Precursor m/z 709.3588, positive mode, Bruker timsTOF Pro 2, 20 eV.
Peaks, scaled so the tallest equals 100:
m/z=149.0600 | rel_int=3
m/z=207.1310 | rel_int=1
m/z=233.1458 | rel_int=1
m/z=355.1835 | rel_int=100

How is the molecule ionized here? [2M+H]+
MolecularFormula: C18H24F2N2O3
Can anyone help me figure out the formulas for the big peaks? 149.0600 C9H9O2+
Suggested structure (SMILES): CC(NC(=O)NC(C)C1CCC(F)(F)CC1)c1ccc2c(c1)OCO2
